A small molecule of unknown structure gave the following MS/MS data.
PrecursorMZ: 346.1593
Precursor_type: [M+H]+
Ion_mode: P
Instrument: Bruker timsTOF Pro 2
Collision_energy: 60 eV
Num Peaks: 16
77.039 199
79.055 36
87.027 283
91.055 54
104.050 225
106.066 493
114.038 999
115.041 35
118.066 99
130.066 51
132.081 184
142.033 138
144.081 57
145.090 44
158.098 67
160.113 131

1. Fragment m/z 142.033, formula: C6H8NOS+
2. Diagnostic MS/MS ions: 77.039 = phenyl
3. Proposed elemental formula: C18H23N3O2S
4. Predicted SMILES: C1CN(c2ccccc2)CCC1NC(=O)Cn1c(C)c(C)sc1=O
